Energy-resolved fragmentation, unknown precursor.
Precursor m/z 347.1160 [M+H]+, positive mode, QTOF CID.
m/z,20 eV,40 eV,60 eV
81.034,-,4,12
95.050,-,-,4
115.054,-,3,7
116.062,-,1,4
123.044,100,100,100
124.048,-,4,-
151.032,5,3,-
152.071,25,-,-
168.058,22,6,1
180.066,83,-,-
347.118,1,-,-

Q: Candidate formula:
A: C18H19ClN2O3
Q: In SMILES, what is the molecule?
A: Cc1cc(C(=O)NCC(=O)NC2(c3ccc(Cl)cc3)CC2)c(C)o1
